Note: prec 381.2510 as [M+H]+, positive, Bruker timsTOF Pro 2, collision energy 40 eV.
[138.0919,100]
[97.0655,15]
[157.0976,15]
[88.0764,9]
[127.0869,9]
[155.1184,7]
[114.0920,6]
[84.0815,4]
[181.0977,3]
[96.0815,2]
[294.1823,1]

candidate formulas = C18H37ClN2O4 (-1.2 ppm), C19H38ClFN2S (+2.4 ppm), C19H32N4O4 (+3.6 ppm), C19H33ClN6 (-4.7 ppm); 33 CHNOPSFCl formulas within 10 ppm
formula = C19H32N4O4
fragments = 157.0976 C7H13N2O2+, 138.0919 C8H12NO+, 97.0655 C6H9O+
diagnostic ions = 84.0815 = tetrahydropyridinium (piperidine type)
smiles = O=C(NCC1(N2CCOCC2)CCOCC1)NC1CC(=O)N2CCCCC12
name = 1-{[4-(morpholin-4-yl)oxan-4-yl]methyl}-3-(3-oxo-octahydroindolizin-1-yl)urea
